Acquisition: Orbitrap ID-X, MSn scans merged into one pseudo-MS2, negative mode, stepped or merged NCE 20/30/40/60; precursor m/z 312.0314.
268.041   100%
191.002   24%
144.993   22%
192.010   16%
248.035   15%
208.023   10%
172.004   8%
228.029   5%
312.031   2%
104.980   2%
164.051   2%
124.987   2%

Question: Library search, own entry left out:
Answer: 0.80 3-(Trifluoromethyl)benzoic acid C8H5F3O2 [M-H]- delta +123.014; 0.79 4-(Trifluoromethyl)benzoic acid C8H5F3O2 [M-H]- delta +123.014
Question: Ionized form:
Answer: [M-H]-
Question: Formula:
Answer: C14H10F3NO2S
Question: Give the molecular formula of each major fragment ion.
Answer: 268.041 C13H9F3NS-; 248.035 C13H8F2NS-; 208.023 C13H6NS-; 192.010 C7H5F3NS-; 191.002 C7H4F3NS-
Question: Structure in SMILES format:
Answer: Nc1cc(C(F)(F)F)ccc1Sc1ccccc1C(=O)O
